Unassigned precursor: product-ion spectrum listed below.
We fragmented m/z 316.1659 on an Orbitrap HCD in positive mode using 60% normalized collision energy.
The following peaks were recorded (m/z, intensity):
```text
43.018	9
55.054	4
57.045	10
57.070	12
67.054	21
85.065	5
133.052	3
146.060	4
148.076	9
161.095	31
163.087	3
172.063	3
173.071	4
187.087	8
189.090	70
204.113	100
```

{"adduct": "[M+H]+", "neutral_mass": "315.1583", "precursor_ion": "C17H22N3O3+", "fragments": "204.113 C11H14N3O+, 189.090 C10H11N3O+, 187.087 C11H11N2O+, 161.095 C9H11N3+, 85.065 C5H9O+, 67.054 C5H7+, 57.070 C4H9+, 43.018 C2H3O+", "diagnostic_ions": "57.070 = butyl cation", "formula": "C17H21N3O3", "smiles": "COc1cccc(-c2cc(NC(=O)C3CCOCC3)n(C)n2)c1"}
